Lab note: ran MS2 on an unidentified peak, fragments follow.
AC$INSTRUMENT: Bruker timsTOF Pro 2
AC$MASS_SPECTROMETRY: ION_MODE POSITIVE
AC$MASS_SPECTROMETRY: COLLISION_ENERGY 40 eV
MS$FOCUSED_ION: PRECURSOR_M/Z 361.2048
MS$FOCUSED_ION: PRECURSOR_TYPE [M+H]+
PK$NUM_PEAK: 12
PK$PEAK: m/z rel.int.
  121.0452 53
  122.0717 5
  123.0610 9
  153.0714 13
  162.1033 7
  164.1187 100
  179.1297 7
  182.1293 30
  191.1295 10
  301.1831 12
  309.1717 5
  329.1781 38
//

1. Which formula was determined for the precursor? C19H26FN4O2+
2. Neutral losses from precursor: CH4O (methanol) to 329.1781
3. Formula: C19H25FN4O2
4. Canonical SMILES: COC(C)(C(=O)NC1CCc2nc(C(C)C)nn2C1)c1ccccc1F
5. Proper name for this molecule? 2-(2-fluorophenyl)-2-methoxy-N-[2-(propan-2-yl)-5H,6H,7H,8H-[1,2,4]triazolo[1,5-a]pyridin-6-yl]propanamide
